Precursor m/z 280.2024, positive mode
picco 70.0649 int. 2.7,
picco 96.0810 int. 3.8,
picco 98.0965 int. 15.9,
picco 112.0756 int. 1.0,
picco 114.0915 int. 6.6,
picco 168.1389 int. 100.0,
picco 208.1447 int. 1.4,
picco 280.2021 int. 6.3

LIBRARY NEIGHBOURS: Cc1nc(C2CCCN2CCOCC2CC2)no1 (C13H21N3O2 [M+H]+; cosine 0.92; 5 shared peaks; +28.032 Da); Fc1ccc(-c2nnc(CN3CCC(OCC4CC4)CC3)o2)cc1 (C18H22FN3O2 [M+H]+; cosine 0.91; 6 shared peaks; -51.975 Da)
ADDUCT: [M+H]+
CANDIDATE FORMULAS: C8H25N9S (-0.9 ppm), C15H25N3O2 (+1.6 ppm), C13H30NO3P (-4.3 ppm); 7 CHNOPSFCl formulas within 10 ppm
FORMULA: C15H25N3O2
SMILES: CC(C)c1nc(C2CCCN2CCOCC2CC2)no1
INSTRUMENT: Bruker timsTOF Pro 2
COLLISION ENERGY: stepped 20/40/60 eV
CCS: 167.8
